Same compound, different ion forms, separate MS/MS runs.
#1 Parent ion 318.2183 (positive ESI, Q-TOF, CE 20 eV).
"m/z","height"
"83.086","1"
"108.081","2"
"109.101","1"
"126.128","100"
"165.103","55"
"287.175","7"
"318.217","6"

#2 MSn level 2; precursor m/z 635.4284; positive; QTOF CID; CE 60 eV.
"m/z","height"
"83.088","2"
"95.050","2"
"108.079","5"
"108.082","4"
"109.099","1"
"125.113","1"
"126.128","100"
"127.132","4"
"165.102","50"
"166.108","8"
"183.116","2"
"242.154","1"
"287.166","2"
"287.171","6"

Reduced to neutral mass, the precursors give 317.2110 from 318.2183 as [M+H]+, 317.2106 from 635.4284 as [2M+H]+.
- Top-ranked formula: C18H27N3O2
- Key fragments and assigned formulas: from the [M+H]+ precursor, 287.175 C17H23N2O2+; 165.103 C9H13N2O+; 126.128 C8H16N+
- Output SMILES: CNC(=O)c1ccc(C)c(NC(=O)C(N)CC2CCCCC2)c1
